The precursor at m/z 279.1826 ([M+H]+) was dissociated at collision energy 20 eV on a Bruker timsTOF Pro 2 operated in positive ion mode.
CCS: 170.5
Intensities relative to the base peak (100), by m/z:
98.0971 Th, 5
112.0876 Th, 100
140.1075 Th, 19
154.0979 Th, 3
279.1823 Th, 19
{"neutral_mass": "278.1743", "fragments": "140.1075 C8H14NO+, 112.0876 C5H10N3+, 98.0971 C6H12N+", "formula": "C14H22N4O2", "rdbe": "6", "smiles": "CC(=O)NC(C(=O)Nc1cc(C)nn1C)C1CCCC1"}
